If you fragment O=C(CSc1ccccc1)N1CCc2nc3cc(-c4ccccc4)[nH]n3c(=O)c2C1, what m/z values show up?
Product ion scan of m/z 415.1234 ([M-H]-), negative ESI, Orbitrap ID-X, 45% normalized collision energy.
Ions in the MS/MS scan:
30-100%: [236.0817 [C14H10N3O-]]
5-30%: [41.9980 [CNO-] 166.0322 [C8H8NOS-] 238.0974 [C14H12N3O-] 263.0927 [C15H11N4O-] 265.1082 [C15H13N4O-] 415.1227 [C23H19N4O2S-]]
0-5%: [109.0110 [C6H5S-]]
